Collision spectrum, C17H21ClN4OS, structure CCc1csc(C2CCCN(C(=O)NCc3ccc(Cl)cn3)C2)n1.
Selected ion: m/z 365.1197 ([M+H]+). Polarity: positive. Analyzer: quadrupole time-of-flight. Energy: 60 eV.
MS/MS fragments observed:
90.0341[155] C6H4N+
126.0109[999] C6H5ClN+
126.0377[225] C6H8NS+
127.0451[144] C6H9NS+
140.0533[126] C7H10NS+
152.0532[102] C8H10NS+
168.0847[317] C9H14NS+
Ion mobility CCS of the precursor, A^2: 180.8
